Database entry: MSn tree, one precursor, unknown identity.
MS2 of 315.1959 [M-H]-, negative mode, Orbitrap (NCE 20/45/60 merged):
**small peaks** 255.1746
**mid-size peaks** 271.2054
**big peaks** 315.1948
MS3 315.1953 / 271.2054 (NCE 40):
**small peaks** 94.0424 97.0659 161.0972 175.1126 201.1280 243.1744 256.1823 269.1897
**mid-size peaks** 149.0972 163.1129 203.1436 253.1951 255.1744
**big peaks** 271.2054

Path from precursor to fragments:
C20H27O3-, minus CO2 gives C19H27O-
FORMULA: C20H28O3
CLASS: Diterpenoids
SMILES: C=CC1(C)CC2CCC3C(C)(C(=O)O)CCCC3(C)C2=CC1=O
